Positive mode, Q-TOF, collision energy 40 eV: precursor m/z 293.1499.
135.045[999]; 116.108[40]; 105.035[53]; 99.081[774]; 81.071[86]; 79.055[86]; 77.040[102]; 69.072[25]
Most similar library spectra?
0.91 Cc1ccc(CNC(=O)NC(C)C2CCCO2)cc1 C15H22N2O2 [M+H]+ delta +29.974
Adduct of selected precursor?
[M+H]+
Which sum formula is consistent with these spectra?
C15H20N2O4
Can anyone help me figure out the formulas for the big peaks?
135.045 C8H7O2+, 99.081 C6H11O+, 77.040 C6H5+
Do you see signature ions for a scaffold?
77.040 = phenyl
Structural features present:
urea; benzene ring
2D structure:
O=C(NCc1cccc2c1OCO2)NCC1CCOCC1
